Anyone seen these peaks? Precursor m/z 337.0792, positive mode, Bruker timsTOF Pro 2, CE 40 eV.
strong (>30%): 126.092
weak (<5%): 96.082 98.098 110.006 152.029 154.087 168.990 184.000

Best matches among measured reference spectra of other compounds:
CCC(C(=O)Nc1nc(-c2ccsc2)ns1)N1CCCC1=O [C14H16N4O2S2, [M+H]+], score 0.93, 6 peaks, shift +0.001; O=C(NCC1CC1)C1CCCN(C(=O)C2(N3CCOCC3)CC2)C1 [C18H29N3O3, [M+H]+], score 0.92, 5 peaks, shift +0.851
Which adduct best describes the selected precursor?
[M+H]+
Monoisotopic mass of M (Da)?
336.0715
Formula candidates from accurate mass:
C15H22Cl2O2S (+0.5 ppm), C14H16N4O2S2 (+1.4 ppm), C12H20Cl2F2O4 (+3.7 ppm); 110 CHNOPSFCl formulas within 10 ppm
Chemical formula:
C14H16N4O2S2
Resolved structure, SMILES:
CCC(C(=O)Nc1nc(-c2cccs2)ns1)N1CCCC1=O
